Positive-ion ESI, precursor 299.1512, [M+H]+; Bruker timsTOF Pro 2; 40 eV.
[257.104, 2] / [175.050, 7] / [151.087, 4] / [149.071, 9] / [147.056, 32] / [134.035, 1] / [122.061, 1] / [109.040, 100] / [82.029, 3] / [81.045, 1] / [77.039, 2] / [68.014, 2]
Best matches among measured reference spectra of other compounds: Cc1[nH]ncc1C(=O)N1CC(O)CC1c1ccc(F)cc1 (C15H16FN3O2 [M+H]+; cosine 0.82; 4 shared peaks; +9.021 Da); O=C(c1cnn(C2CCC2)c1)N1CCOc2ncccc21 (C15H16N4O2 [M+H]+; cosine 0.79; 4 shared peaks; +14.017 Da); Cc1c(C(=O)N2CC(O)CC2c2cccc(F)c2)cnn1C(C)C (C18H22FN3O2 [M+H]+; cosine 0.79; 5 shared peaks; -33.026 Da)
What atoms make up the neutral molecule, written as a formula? C16H18N4O2
What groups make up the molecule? methoxy; benzene ring; pyrazole
Write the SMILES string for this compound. COc1ccc(-c2noc(-c3cnn(C(C)C)c3C)n2)cc1
